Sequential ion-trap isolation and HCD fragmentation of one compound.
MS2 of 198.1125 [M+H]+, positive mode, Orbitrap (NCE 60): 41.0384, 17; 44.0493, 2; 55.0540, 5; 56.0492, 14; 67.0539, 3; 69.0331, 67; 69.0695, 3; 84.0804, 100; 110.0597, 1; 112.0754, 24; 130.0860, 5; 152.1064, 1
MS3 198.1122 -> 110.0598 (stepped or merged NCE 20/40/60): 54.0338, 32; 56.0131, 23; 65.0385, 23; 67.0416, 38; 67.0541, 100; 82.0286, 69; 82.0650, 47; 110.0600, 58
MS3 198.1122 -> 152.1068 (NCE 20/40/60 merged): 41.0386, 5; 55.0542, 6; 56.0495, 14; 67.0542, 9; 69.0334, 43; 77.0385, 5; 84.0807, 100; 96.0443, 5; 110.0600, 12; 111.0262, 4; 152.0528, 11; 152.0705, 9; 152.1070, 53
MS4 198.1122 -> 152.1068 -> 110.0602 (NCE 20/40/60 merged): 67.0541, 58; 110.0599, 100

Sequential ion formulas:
C10H16NO3+ -(C4H8O2)-> C6H8NO+
C10H16NO3+ -(CH2O2)-> C9H14NO+ -(C3H6)-> C6H8NO+
What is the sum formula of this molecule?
C10H15NO3
Which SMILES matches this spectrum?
O=C(O)C1CCCN(C(=O)C2CC2)C1
